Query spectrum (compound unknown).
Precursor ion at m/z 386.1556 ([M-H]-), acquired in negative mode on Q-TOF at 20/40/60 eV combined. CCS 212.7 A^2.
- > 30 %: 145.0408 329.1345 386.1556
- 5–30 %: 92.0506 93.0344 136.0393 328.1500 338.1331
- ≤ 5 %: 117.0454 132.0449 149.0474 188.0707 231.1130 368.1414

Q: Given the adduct [M-H]-, what is the neutral mass? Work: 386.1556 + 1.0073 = 387.1629 Da.
Of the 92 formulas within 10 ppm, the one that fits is C20H25N3O3S (+3.1 ppm, RDBE 10).
Fragment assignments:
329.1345 C18H21N2O2S-, loss of C2H3NO
328.1500 C18H22N3OS-, loss of C2H2O2
231.1130 C13H15N2O2-, loss of C7H9NOS
145.0408 C8H5N2O-, loss of C12H19NO2S
136.0393 C7H6NO2-, loss of C13H18N2OS
93.0344 C6H5O-, loss of C14H19N3O2S
92.0506 C6H6N-, loss of C14H18N2O3S
Putative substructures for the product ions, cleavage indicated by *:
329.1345 *Oc1ccccc1C(=O)NCC1CCN(Cc2cccs2)CC1
231.1130 *Oc1ccccc1C(=O)NCC1CCN(*)CC1
136.0393 *NC(=O)c1ccccc1O*
93.0344 *Oc1ccccc1*
Final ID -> C1CN(Cc2cccs2)CCC1CNC(=O)c1ccccc1OCC(N)=O | C20H25N3O3S
